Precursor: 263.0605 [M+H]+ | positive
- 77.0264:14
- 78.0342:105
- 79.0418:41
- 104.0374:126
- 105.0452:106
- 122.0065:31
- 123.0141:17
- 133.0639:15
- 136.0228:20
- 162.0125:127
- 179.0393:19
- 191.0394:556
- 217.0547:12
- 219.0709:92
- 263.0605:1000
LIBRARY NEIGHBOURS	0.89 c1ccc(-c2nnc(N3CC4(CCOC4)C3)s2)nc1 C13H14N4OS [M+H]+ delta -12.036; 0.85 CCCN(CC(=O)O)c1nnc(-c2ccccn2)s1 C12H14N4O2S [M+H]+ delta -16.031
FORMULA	C11H10N4O2S
FRAGMENTS	191.0394 C8H7N4S+; 162.0125 C7H4N3S+; 78.0342 C5H4N+
SMILES	O=C(O)C1CN(c2nnc(-c3ccccn3)s2)C1
INSTRUMENT	Bruker timsTOF Pro 2
COLLISION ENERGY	stepped 20/40/60 eV
CCS	156.7
